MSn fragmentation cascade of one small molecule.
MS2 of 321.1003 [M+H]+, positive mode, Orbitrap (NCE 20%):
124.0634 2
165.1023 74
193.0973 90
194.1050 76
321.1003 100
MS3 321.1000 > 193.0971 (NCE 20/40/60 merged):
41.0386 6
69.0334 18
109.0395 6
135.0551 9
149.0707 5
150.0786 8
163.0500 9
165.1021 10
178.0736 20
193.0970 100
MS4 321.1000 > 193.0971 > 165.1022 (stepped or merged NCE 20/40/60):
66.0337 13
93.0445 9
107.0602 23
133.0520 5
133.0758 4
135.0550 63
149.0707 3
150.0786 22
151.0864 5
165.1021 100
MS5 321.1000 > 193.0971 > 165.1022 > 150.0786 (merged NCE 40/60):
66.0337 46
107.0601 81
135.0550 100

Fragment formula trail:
C16H18ClN2O3+ -(C6H5ClO)-> C10H13N2O2+ -(CO)-> C9H13N2O+ -(CH3)-> C8H10N2O+
FORMULA: C16H17ClN2O3
SMILES: COc1ccc(NC(=O)C(C)(C)Oc2ccc(Cl)cc2)cn1
